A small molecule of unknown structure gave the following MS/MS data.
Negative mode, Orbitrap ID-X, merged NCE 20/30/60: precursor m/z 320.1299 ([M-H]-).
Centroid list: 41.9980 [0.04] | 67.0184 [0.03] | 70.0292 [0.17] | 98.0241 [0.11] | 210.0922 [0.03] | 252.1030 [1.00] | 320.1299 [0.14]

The [M-H]- assignment implies a neutral mass of 320.1299 + 1.0073 = 321.1372 Da.
20 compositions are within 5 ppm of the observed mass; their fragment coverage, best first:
C13H25ClN3O2P -0.4 ppm, 100%
C20H19NO3 +2.1 ppm, 100%
C10H17F2N7O3 +3.4 ppm, 100%
C12H23N3O5S +4.2 ppm, 100%
C15H20ClN5O +4.8 ppm, 100%
Parsimony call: C20H19NO3 (+2.1 ppm, RDBE 12) beats C10H17F2N7O3, which covers the fragments equally but needs more heteroatom kinds.
The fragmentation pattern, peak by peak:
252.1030 C16H14NO2-, loss of C4H4O
210.0922 C14H12NO-, loss of C6H6O2
98.0241 C4H4NO2-, loss of C16H14O
70.0292 C3H4NO-, loss of C17H14O2
67.0184 C4H3O-, loss of C16H15NO2
41.9980 CNO-, loss of C19H18O2; cyanate
The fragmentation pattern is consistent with CC(O)(CNC(=O)c1ccc(-c2ccccc2)cc1)c1ccco1, formula C20H19NO3.
